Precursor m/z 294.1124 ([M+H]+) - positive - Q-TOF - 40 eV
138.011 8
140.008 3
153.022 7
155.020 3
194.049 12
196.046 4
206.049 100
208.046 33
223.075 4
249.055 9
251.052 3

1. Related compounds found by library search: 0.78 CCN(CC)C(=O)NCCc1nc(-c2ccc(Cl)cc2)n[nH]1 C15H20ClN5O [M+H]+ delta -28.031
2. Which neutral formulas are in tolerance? C13H16ClN5O (+2.7 ppm), C15H16FNO4 (-4.1 ppm), C10H19F4NO2S (-7.3 ppm); 33 CHNOPSFCl formulas within 10 ppm
3. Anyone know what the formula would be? C13H16ClN5O
4. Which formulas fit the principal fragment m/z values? 249.055 C11H10ClN4O+; 206.049 C10H9ClN3+; 194.049 C9H9ClN3+
5. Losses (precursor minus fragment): C2H7N (dimethylamine or ethylamine) to 249.055
6. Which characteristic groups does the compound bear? urea; benzene ring; aryl chloride
7. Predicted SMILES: CCNC(=O)NCCc1nc(-c2ccc(Cl)cc2)n[nH]1
